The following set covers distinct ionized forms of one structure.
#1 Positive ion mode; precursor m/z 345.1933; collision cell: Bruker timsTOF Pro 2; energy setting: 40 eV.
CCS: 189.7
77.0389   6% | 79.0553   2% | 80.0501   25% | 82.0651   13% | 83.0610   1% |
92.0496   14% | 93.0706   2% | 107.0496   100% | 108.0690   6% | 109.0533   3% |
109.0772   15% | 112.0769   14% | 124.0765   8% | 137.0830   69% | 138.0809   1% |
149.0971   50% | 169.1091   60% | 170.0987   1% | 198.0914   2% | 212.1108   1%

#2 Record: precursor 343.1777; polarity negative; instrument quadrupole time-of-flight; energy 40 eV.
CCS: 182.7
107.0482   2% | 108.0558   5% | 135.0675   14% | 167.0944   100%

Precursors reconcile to 344.1860 from 345.1933 as [M+H]+; 344.1850 from 343.1777 as [M-H]-.
1. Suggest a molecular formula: C18H24N4O3
2. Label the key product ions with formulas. from the [M-H]- precursor, 167.0944 C7H11N4O-; 135.0675 C6H7N4-; 108.0558 C5H6N3-
3. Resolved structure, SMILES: COC1CN(C(=O)Cc2cccc(OC(C)C)c2)CC1c1c[nH]nn1
